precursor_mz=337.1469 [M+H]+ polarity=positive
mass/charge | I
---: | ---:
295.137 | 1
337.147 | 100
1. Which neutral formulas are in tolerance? C16H18F2N4O2 (-0.5 ppm), C13H22ClF5N2 (+1.4 ppm), C9H18F2N10S (-2.5 ppm), C15H25FO5S (-3.1 ppm), C19H20N4S (-3.7 ppm); 30 CHNOPSFCl formulas within 5 ppm
2. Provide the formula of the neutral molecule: C16H18F2N4O2
3. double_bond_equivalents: 9
4. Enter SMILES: CC(=O)N1CCC(NC(=O)Cn2cnc3cc(F)c(F)cc32)CC1
5. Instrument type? Orbitrap ID-X
6. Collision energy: NCE 15
